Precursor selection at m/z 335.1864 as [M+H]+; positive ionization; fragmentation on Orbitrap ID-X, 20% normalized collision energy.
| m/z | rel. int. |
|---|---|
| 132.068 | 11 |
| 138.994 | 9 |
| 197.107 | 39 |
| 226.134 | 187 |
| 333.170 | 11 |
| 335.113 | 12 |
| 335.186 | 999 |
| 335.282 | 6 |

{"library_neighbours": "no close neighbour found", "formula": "C20H22N4O", "smiles": "Cn1ccc(CN2CCC(c3ccc4cccnc4n3)CC2)cc1=O"}
